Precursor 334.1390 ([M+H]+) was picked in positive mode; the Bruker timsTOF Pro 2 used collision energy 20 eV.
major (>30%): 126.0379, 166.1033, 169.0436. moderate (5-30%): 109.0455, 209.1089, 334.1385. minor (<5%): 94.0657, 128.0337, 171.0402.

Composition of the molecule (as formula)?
C17H20FN3OS
Assigned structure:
Cc1nc(C(C)NC(=O)N(Cc2ccccc2F)C2CC2)cs1
